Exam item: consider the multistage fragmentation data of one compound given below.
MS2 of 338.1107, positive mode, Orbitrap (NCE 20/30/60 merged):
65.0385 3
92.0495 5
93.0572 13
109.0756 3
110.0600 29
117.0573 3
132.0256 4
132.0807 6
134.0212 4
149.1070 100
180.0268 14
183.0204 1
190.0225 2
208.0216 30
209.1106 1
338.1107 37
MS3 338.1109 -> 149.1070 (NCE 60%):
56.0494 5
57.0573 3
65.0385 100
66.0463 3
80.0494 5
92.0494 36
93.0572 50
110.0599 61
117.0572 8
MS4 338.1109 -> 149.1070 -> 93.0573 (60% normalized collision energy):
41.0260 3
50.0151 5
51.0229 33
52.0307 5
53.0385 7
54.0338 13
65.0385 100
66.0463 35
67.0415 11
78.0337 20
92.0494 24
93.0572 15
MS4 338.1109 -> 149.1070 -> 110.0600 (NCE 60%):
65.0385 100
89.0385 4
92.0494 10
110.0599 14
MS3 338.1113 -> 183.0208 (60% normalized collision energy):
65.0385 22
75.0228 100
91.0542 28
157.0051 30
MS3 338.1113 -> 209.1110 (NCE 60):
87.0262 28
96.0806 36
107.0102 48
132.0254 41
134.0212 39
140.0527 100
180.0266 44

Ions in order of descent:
C16H15F3N3O2+ -(C7H2F3NO2)-> C9H13N2+ -(C3H6N)-> C6H7N+
{"adduct": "[M+H]+", "formula": "C16H14F3N3O2", "smiles": "c1(C(=O)N(Cc2ccccn2)C2CC2)cc(C(F)(F)F)c[nH]c1=O"}
